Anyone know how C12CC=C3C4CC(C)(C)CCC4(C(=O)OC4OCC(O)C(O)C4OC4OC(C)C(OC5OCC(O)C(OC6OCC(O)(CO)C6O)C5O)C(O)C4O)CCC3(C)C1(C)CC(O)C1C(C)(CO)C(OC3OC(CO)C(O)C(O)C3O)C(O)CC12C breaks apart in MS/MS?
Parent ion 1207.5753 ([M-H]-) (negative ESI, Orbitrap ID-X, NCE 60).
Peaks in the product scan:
85.029 100 C4H5O2-
71.014 94 C3H3O2-
113.024 49 C5H5O3-
